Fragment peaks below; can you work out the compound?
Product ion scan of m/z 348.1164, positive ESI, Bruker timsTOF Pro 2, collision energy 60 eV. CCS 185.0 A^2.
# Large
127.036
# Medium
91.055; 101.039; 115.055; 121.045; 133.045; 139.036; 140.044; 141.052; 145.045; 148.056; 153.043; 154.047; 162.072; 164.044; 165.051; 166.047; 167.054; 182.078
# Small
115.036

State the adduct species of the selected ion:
[M+H]+
Elemental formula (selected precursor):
C17H16F2N3O3+
What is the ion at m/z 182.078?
C10H10F2N+
Loss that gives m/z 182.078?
C7H6N2O3
What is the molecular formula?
C17H15F2N3O3
What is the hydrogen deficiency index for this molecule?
11
Top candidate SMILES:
Fc1ccc(C2CN(Cc3nnc(-c4ccco4)o3)CCO2)cc1F
What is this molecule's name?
2-(3,4-difluorophenyl)-4-{[5-(furan-2-yl)-1,3,4-oxadiazol-2-yl]methyl}morpholine
